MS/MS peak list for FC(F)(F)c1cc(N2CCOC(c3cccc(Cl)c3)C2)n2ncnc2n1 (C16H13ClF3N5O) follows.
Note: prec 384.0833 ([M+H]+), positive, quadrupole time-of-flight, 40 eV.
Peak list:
       mz  Relative assignment
 162.0287      0.03
 183.0486      0.08
 189.0395      0.03
 202.0471      0.11
 203.0526      0.52
 230.0654      1.00 C8H7F3N5+
 340.0577      0.03 C14H10ClF3N5+
 384.0850      0.37 C16H14ClF3N5O+
CCS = 182.4
